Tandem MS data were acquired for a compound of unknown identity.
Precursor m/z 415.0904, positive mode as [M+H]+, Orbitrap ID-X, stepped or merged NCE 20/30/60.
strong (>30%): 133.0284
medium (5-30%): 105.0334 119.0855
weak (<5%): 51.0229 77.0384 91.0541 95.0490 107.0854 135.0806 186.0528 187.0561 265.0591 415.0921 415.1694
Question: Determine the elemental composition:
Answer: C21H13F3N2O4
Question: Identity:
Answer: Talniflumate
Question: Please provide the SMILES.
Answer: c1cnc(Nc2cccc(C(F)(F)F)c2)c(C(=O)OC2OC(=O)c3ccccc32)c1
